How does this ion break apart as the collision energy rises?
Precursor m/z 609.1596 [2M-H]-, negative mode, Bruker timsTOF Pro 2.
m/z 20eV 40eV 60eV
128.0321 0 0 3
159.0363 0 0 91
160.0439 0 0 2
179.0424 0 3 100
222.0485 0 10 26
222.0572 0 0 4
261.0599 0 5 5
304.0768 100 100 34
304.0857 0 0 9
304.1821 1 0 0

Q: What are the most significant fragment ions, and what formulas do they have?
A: 222.0485 C10H6F2N3O-, 179.0424 C9H5F2N2-, 159.0363 C9H4FN2-
Q: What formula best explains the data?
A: C12H9F2N7O
Q: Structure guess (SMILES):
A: n1nn[nH]c1CNC(=O)c1ccn(-c2ccc(F)cc2F)n1
